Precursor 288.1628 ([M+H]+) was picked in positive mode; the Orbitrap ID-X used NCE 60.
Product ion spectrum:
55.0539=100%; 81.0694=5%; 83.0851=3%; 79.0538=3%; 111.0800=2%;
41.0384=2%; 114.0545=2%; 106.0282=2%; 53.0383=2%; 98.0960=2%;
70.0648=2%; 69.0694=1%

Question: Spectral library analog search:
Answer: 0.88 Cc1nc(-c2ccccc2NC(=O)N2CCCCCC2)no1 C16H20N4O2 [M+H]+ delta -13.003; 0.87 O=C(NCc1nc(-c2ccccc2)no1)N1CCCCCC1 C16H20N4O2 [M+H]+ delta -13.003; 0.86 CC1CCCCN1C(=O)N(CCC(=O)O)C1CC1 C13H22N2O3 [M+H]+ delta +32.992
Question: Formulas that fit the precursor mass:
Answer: C14H25NO3S (0.0 ppm), C12H19F2N5O (-0.8 ppm), C9H20F3N5O2 (-4.8 ppm); 6 CHNOPSFCl formulas within 5 ppm
Question: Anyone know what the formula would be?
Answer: C14H25NO3S
Question: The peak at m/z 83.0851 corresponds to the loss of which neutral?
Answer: C8H15NO3S
Question: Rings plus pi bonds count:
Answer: 3
Question: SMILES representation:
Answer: CCCC1(C(=O)N2CCCC(S(C)(=O)=O)CC2)CC1
